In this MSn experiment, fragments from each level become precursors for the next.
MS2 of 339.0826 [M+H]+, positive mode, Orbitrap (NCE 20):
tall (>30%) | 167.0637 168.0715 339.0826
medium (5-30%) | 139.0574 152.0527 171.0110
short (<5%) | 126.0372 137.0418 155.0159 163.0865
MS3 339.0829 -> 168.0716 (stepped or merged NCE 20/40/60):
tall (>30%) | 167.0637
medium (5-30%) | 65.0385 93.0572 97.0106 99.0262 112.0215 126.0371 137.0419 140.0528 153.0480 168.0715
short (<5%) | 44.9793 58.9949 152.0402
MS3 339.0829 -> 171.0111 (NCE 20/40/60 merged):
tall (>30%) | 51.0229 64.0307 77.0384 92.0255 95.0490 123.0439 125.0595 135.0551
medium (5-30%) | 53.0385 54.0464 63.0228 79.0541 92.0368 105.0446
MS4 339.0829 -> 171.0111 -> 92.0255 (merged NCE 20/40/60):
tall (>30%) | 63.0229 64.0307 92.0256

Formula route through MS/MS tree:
C15H19N2O3S2+ -(C7H7O3S)-> C8H12N2S+
C15H19N2O3S2+ -(C8H12N2S)-> C7H7O3S+ -(CH3O2S)-> C6H4O+
Predicted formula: C15H18N2O3S2
What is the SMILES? CCc1ccc(C(C)=NNS(=O)(=O)c2ccc(OC)cc2)s1
